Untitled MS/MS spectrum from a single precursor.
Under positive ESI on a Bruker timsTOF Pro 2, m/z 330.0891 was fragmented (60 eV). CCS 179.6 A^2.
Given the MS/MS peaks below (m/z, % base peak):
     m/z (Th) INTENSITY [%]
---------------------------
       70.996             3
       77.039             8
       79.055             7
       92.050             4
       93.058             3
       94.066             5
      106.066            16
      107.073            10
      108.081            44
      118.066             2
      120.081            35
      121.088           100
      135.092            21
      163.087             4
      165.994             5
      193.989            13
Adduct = [M+H]+
Precursor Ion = C14H15F3N3OS+
Fragments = 193.989 C6H3F3NOS+, 121.088 C8H11N+, 120.081 C8H10N+
Formula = C14H14F3N3OS
Rdbe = 8
Smiles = s1c(C(F)(F)F)nc(C)c1C(=O)NCc1cc(C)nc(C)c1
